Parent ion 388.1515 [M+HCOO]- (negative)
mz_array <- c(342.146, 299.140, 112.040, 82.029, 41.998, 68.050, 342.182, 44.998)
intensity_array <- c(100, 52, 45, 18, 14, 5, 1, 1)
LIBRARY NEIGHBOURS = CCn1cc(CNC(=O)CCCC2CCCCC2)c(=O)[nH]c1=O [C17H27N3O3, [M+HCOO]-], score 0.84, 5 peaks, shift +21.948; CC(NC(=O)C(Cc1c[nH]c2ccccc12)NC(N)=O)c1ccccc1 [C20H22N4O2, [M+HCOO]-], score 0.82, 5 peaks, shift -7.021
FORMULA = C18H21N3O4
GROUPS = amide; alcohol; benzene ring; pyrimidine
SMILES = O=C(NCc1cn(CCO)c(=O)[nH]c1=O)c1ccc2c(c1)CCCC2
INSTRUMENT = Orbitrap ID-X
COLLISION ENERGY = merged NCE 15/20/60
